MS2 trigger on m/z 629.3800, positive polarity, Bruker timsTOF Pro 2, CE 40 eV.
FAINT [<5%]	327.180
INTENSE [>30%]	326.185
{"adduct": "[2M+Na]+", "formula": "C17H25N3O2", "precursor_ion": "C34H50N6NaO4+"}
